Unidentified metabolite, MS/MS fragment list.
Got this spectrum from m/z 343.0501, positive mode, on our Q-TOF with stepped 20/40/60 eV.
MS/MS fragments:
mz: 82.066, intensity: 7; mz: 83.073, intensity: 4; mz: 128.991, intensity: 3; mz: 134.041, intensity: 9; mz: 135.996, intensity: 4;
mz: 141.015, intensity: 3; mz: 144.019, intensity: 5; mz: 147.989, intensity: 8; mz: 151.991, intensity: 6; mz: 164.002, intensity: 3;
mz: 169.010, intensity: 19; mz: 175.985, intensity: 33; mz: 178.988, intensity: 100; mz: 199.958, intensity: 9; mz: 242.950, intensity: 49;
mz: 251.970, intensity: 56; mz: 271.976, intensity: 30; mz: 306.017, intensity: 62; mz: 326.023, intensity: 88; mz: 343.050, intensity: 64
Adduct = [M+H]+
Precursor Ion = C12H15ClF3N2O2S+
Formula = C12H14ClF3N2O2S
Groups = primary amine, sulfonamide, benzene ring, piperidine, trifluoromethyl, aryl chloride
Smiles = NC1CCN(S(=O)(=O)c2c(Cl)cccc2C(F)(F)F)CC1
